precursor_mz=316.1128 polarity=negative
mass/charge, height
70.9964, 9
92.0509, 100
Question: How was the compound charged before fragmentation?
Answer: [M-H]-
Question: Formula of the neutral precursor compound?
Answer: C16H19N3O2S
Question: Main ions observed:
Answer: 92.0509 C6H6N-
Question: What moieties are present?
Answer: amide, benzene ring, thiazole
Question: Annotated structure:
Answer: CCCNC(=O)c1ccccc1NC(=O)Cc1csc(C)n1
Question: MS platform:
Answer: Bruker timsTOF Pro 2
Question: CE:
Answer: 60 eV
Question: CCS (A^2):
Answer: 177.8
